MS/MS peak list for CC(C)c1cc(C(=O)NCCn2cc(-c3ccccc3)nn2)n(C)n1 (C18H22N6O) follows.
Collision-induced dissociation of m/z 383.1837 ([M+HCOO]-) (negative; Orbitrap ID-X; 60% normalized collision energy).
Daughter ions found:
large (30-100%): 117.0453 [C7H5N2-], 144.0561 [C8H6N3-]. medium (5-30%): 44.9977, 89.0392, 116.0501.
